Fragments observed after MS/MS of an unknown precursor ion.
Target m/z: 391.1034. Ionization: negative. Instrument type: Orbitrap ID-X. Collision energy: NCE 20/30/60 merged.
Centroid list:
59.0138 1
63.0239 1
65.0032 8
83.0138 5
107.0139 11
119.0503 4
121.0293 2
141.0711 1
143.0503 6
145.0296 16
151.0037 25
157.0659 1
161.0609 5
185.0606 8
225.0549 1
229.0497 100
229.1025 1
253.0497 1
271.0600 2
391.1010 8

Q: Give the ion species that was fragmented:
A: [M-H]-
Q: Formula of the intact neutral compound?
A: C19H20O9
Q: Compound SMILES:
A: O=C(c1ccccc1)c1c(O)cc(O)cc1OC1OC(CO)C(O)C(O)C1O
Q: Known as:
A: garcimangosone D
